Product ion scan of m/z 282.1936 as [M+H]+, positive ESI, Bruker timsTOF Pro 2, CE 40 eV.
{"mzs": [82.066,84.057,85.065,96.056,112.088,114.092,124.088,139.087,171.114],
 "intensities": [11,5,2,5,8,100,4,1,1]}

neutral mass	281.1852
formula	C13H23N5O2
smiles	n1nn(CC)c(CN2CCCC2(COC)C(N)=O)c1C
